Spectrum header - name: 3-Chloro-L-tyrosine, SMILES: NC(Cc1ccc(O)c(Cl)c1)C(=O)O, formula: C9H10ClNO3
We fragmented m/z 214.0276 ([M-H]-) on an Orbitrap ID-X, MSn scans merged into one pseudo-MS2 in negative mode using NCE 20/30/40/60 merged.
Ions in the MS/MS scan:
m/z|intensidade|atribuição
49.0081|0.04|
61.9879|0.06|
65.0031|0.02|
72.0086|0.23|C2H2NO2-
89.0395|1.00|C7H5-
117.0343|0.48|C8H5O-
126.9953|0.07|C6H4ClO-
134.0609|0.20|C8H8NO-
140.0031|0.09|C7H5ClO-
153.0111|0.57|C8H6ClO-
197.0004|0.62|C9H6ClO3-
214.0269|0.78|C9H9ClNO3-
